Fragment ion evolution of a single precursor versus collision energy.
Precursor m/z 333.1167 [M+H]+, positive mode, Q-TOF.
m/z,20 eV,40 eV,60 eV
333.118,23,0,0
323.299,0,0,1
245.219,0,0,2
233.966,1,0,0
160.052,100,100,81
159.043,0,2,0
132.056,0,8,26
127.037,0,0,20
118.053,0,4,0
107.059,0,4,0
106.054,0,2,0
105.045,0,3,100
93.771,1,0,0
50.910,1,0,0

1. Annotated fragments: 132.056 C7H6N3+; 127.037 C7H5F2+
2. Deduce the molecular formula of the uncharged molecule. C16H14F2N4O2
3. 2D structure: Cc1nn2cccnc2c1C(=O)NCCOc1ccc(F)c(F)c1
